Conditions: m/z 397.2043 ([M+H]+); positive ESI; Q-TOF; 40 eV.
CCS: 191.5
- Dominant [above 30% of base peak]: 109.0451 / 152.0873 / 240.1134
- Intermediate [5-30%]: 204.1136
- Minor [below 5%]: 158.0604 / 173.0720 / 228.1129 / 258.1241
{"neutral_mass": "396.1962", "precursor_ion": "C22H26FN4O2+", "fragments": "258.1241 C14H16N3O2+, 240.1134 C14H14N3O+, 204.1136 C11H14N3O+, 152.0873 C9H11FN+, 109.0451 C7H6F+", "diagnostic_ions": "109.0451 = fluorobenzyl", "formula": "C22H25FN4O2", "rdbe": "12", "smiles": "Cc1c(NC(=O)CCN(C)Cc2ccc(F)cc2)c(=O)n(-c2ccccc2)n1C"}
